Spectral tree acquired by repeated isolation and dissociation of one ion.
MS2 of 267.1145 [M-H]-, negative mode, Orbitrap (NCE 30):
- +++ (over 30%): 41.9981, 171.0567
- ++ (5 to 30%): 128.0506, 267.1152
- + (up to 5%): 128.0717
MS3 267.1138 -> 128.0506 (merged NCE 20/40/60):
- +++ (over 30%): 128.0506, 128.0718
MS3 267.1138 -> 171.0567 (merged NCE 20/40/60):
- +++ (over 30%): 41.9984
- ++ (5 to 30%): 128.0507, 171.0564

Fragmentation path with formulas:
C16H15N2O2- -(C7H9NO2)-> C9H6N-
C16H15N2O2- -(C6H8O)-> C10H7N2O-
Formula: C16H16N2O2
Smiles: O=C(NC1C=CC(CO)C1)c1cccc2cnccc12
